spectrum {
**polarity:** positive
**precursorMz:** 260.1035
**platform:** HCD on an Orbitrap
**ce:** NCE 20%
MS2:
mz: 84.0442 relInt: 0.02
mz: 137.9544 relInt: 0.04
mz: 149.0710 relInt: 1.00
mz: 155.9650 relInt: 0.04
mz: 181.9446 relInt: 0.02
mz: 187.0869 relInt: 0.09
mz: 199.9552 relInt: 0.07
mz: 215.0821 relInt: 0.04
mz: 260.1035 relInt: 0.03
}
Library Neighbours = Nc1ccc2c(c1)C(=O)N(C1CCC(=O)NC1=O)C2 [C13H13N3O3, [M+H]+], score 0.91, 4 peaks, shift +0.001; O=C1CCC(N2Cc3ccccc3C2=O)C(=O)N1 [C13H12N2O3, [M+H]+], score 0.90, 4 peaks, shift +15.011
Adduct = [M+H]+
Formula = C13H13N3O3
Neutral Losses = CH3NO (formamide (or NH3 + CO)) to 215.0821
Class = Organoheterocyclic compounds > Isoindoles and derivatives > Isoindolines
Groups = lactam; imide; aniline nitrogen; benzene ring
Smiles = Nc1cccc2c1CN(C1CCC(=O)NC1=O)C2=O
Name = Lenalidomide
